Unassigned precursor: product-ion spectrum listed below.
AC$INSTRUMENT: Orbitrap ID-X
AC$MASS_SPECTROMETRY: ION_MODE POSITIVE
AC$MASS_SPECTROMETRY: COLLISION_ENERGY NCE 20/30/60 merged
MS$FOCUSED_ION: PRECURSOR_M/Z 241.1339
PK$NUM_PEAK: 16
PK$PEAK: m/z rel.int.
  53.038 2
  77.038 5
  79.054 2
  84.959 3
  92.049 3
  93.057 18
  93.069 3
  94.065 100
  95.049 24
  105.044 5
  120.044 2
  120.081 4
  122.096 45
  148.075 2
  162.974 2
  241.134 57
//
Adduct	[M+H]+
Neutral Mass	240.1263
Precursor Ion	C15H17N2O+
Diagnostic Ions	77.038 = phenyl
Formula	C15H16N2O
Rdbe	9
Smiles	CCc1ccc(NC(=O)Nc2ccccc2)cc1
Name	INH14
